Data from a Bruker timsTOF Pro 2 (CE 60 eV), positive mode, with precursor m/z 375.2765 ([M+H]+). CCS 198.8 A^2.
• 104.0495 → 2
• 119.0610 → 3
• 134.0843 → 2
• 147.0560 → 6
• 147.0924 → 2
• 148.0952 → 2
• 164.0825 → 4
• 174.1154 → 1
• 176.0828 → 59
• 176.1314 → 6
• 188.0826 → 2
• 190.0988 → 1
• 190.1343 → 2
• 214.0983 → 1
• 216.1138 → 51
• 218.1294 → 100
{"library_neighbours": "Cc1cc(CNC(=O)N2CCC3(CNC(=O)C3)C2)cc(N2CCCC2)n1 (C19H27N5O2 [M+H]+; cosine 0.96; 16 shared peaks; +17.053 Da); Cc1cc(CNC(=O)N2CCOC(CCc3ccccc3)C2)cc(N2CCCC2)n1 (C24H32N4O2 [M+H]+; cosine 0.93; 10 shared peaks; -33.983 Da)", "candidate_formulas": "C18H35FN4O3 (-0.3 ppm), C14H34N10S (+1.0 ppm), C21H34N4O2 (+2.8 ppm), C16H32F2N8 (-6.9 ppm), C14H31FN10O (+6.9 ppm); 18 CHNOPSFCl formulas within 10 ppm", "formula": "C21H34N4O2", "fragments": "218.1294 C12H16N3O+; 216.1138 C12H14N3O+; 176.0828 C9H10N3O+", "groups": "methoxy; urea; pyridine; pyrrolidine", "smiles": "CCCC1(COC)CCCN1C(=O)NCc1cc(C)nc(N2CCCC2)c1"}
